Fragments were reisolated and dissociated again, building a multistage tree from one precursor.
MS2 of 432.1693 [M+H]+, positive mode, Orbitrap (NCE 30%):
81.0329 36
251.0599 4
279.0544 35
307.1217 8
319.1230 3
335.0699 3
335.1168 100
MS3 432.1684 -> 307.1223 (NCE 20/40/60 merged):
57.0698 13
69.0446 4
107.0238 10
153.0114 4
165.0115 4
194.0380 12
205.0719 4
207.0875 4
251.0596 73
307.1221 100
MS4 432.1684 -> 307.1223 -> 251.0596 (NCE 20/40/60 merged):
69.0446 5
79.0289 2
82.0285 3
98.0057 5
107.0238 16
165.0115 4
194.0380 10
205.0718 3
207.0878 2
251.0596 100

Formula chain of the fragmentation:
C20H26N5O4S+ -(C6H7NO2)-> C14H19N4O2S+ -(C4H8)-> C10H11N4O2S+
formula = C20H25N5O4S
smiles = Cn1c(=O)c2c(SCC(=O)NCc3ccco3)nc(CC(C)(C)C)nc2n(C)c1=O
